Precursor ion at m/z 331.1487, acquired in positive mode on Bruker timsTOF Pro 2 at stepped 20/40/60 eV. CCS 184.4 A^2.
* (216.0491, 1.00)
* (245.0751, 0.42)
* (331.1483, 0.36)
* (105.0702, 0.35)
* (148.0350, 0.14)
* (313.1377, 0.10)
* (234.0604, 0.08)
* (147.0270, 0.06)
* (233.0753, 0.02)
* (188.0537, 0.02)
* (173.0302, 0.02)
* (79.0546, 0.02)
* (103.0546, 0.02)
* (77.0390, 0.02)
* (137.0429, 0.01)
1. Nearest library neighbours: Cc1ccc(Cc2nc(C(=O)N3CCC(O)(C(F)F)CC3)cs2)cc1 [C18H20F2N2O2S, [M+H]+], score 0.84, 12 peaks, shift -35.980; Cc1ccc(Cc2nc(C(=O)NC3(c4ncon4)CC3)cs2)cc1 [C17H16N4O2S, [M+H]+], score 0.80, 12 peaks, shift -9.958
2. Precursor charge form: [M+H]+
3. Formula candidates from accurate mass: C26H18 (+1.7 ppm), C18H22N2O2S (+3.7 ppm), C13H28FO4PS (-4.8 ppm), C11H22F3N4O2P (-5.5 ppm), C12H25Cl2FN4O (+7.5 ppm); 57 CHNOPSFCl formulas within 10 ppm
4. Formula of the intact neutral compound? C18H22N2O2S
5. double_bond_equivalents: 9
6. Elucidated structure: c1(Cc2ccc(C)cc2)nc(C(=O)N2CC(C(C)(C)O)C2)cs1
